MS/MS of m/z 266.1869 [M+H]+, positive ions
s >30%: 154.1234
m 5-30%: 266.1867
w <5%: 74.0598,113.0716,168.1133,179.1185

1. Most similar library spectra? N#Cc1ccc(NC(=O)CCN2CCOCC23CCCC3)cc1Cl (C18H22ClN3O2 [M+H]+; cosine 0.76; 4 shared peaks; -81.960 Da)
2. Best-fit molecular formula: C14H23N3O2
3. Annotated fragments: 168.1133 C8H14N3O+, 154.1234 C9H16NO+
4. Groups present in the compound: tertiary amine, morpholine
5. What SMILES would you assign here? C(c1nnc(C(C)C)o1)N1CCOC2(CCCC2)C1
6. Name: 9-{[5-(propan-2-yl)-1,3,4-oxadiazol-2-yl]methyl}-6-oxa-9-azaspiro[4.5]decane
7. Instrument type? Bruker timsTOF Pro 2
8. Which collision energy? 20 eV
9. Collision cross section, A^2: 167.1
